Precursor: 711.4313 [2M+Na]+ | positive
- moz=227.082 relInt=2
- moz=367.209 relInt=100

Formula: C19H28N4O2
Smiles: C1(Oc2ccc(NC(=O)N3CCC(N4CCCC4)C3)cn2)CCCC1
Name: N-[6-(cyclopentyloxy)pyridin-3-yl]-[1,3'-bipyrrolidine]-1'-carboxamide
Instrument: Bruker timsTOF Pro 2
Collision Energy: 20 eV
Ccs: 280.6
